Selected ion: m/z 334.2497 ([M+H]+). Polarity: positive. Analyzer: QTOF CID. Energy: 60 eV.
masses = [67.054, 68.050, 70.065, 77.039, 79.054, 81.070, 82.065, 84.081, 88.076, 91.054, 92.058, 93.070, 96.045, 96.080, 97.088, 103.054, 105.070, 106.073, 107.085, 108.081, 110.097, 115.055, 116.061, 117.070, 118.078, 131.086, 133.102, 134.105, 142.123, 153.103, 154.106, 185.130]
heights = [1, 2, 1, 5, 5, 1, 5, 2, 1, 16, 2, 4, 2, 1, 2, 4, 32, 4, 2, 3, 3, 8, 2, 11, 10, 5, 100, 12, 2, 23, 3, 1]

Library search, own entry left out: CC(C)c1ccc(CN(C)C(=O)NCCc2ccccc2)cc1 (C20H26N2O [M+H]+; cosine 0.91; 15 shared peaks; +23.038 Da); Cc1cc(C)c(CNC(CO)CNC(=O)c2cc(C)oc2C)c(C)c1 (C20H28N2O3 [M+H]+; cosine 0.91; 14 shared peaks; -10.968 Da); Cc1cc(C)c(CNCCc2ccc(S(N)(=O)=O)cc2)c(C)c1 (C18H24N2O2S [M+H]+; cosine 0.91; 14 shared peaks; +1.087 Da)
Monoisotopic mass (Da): 333.2416
Chemical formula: C19H31N3O2
Interpreted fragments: 153.103 C8H13N2O+, 133.102 C10H13+, 117.070 C9H9+, 105.070 C8H9+, 91.054 C7H7+
Q: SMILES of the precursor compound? COCCN1CCC(CNC(=O)NCc2c(C)cc(C)cc2C)C1
